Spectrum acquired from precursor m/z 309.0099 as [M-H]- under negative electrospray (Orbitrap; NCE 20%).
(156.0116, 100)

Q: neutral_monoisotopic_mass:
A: 310.0179
Q: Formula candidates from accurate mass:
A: C16H7ClF4 (-0.2 ppm), C11H13ClFO5P (-0.5 ppm), C9HF3N8O2 (-0.9 ppm), C12H11N2O4PS (-1.7 ppm), C13H11ClN2O3S (-2.3 ppm); 49 CHNOPSFCl formulas within 5 ppm
Q: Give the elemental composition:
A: C13H11ClN2O3S
Q: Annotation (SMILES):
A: COC(=O)c1sccc1NC(=O)Nc1ccc(Cl)cc1
